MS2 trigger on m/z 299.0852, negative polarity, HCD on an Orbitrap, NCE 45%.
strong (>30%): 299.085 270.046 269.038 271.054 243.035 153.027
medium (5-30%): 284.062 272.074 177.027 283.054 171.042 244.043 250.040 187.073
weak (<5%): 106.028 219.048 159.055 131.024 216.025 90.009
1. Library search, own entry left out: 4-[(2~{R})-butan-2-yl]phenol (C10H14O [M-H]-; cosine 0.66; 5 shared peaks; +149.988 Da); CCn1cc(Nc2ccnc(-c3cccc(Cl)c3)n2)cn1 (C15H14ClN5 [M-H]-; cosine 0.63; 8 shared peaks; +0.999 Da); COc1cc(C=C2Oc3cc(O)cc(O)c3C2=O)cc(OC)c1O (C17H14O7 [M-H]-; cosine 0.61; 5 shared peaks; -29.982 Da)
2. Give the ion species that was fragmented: [M-H]-
3. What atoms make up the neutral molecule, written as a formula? C14H10F2N6
4. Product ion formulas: 271.054 C12H5F2N6-, 270.046 C12H4F2N6-, 269.038 C12H3F2N6-
5. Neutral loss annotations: C2H4 (ethylene) to 271.054
6. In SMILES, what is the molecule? CCn1cnc2c(Nc3cc(F)cc(F)c3)nc(C#N)nc21
7. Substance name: Cruzain-IN-1
